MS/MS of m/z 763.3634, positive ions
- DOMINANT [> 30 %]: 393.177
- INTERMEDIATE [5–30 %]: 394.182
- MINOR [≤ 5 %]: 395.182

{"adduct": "[2M+Na]+", "formula": "C19H25F3N2O2", "rdbe": "7", "instrument": "Bruker timsTOF Pro 2", "collision_energy": "60 eV", "ccs": "265.0"}
